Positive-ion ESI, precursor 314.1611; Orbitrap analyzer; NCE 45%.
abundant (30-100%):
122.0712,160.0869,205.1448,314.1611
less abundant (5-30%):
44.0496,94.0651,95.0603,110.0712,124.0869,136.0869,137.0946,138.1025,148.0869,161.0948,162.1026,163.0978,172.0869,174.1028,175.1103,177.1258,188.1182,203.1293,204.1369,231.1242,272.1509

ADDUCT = [M+H]+
NEUTRAL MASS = 313.1539
FRAGMENTS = 231.1242 C12H15N4O+, 205.1448 C11H17N4+, 162.1026 C9H12N3+, 160.0869 C9H10N3+, 136.0869 C7H10N3+, 122.0712 C6H8N3+, 110.0712 C5H8N3+, 95.0603 C5H7N2+
FORMULA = C16H19N5O2
RDBE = 10
SMILES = C1C2CN(c3ccc(C)nn3)CC2CN1C(=O)c1cc(C)on1
